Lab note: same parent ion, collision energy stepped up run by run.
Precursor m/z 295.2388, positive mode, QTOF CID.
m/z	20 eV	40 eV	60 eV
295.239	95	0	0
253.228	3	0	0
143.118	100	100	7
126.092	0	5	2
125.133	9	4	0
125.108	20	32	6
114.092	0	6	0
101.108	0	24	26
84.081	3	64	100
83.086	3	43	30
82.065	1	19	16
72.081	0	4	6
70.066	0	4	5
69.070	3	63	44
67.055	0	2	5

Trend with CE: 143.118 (C7H15N2O+) dominant early, 84.081 (C5H10N+) dominant late.
Ion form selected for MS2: [M+H]+. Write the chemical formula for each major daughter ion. 143.118 C7H15N2O+; 125.108 C7H13N2+; 101.108 C5H13N2+; 84.081 C5H10N+; 83.086 C6H11+; 82.065 C5H8N+; 69.070 C5H9+. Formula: C17H30N2O2. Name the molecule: N-({1-[(1r,4r)-4-(propan-2-yl)cyclohexanecarbonyl]pyrrolidin-3-yl}methyl)acetamide. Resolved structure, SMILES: C1CN(C(=O)C2CCC(C(C)C)CC2)CC1CNC(C)=O.
